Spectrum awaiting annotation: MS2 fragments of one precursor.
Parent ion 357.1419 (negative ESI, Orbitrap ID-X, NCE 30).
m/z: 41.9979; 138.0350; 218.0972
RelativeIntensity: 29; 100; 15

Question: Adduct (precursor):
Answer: [M-H]-
Question: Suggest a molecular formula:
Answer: C20H20F2N2O2
Question: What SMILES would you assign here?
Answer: Fc1cccc(C(=O)NC2CCC(NC(=O)c3cccc(F)c3)CC2)c1
